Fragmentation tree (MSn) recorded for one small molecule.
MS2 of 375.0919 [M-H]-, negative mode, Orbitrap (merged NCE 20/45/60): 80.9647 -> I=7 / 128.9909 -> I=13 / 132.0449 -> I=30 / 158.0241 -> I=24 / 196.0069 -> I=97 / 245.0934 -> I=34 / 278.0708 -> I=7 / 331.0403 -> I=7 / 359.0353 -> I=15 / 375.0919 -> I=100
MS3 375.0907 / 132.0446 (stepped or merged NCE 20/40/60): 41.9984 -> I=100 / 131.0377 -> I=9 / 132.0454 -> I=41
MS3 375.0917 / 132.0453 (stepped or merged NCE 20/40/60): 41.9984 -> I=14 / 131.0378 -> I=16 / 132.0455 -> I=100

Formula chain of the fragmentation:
C19H17ClFN2O3-, minus C11H11ClFNO2 gives C8H6NO-
C19H17ClFN2O3-, minus C11H11ClFNO2 gives C8H6NO-
{"formula": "C19H18ClFN2O3", "smiles": "O=C(Nc1ccc(CC(=O)N2CCOCC2)cc1)c1ccc(F)cc1Cl"}
